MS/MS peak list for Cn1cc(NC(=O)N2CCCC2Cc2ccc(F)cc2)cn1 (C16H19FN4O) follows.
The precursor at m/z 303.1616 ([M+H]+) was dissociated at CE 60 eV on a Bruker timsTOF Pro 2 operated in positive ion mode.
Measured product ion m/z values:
109.046 100 C7H6F+
124.052 64 C5H6N3O+
69.045 19 C3H5N2+
81.045 18 C4H5N2+
135.061 17 C9H8F+
115.055 14
82.053 13 C4H6N2+
146.051 11
83.029 11
97.041 11 C4H5N2O+
133.046 11 C9H6F+
96.056 8
107.025 6 C5H3N2O+
123.062 3 C8H8F+
147.060 3 C10H8F+
79.029 3 C4H3N2+
Ion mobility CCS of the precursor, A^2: 168.1
